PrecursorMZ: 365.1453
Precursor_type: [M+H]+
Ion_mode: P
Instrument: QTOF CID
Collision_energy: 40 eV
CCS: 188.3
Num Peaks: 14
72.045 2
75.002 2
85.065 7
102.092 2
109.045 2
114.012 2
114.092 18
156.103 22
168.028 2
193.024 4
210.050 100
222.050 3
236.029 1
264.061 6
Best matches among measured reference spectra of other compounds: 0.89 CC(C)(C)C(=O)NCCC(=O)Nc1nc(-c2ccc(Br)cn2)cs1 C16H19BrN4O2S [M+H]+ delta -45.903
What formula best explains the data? C17H21FN4O2S
Which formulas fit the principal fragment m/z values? 264.061 C12H11FN3OS+; 210.050 C9H9FN3S+; 193.024 C9H6FN2S+; 156.103 C8H14NO2+; 114.092 C6H12NO+; 85.065 C5H9O+
Proposed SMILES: CC(C)(C)C(=O)NCCC(=O)Nc1nnc(Cc2cccc(F)c2)s1
